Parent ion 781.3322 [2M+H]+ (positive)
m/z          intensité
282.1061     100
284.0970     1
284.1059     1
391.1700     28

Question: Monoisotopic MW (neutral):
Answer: 390.1627
Question: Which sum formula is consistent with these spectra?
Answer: C21H22N6S
Question: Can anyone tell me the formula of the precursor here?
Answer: C42H45N12S2+
Question: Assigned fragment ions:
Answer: 391.1700 C21H23N6S+, 282.1061 C16H16N3S+
Question: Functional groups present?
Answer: benzene ring, thiophene, pyrimidine
Question: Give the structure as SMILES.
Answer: Cc1ccc(-c2csc3ncnc(NCCn4cnnc4C4CC4)c23)cc1C
Question: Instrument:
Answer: Bruker timsTOF Pro 2
Question: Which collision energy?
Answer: 40 eV
Question: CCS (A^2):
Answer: 273.4
